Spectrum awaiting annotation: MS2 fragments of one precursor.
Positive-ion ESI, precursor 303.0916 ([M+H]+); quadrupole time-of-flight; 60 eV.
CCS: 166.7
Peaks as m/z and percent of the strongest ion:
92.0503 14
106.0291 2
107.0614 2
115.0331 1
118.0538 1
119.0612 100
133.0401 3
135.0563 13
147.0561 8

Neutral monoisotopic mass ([M+H]+): 303.0916 - 1.0073 = 302.0843 Da
Of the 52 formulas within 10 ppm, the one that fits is C14H14N4O2S (+1.9 ppm, RDBE 10).
What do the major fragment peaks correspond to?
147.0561 C8H7N2O+, loss of C6H8N2OS
135.0563 C7H7N2O+, loss of C7H8N2OS
133.0401 C7H5N2O+, loss of C7H10N2OS
119.0612 C7H7N2+, loss of C7H8N2O2S
92.0503 C6H6N+, loss of C8H9N3O2S
Fragment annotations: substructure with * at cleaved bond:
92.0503 *Nc1ccccc1*
Which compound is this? 5-(4-ethyl-1,2,3-thiadiazole-5-carbonyl)-2,3,4,5-tetrahydro-1H-1,5-benzodiazepin-2-one, C14H14N4O2S, SMILES CCc1nnsc1C(=O)N1CCC(=O)Nc2ccccc21.
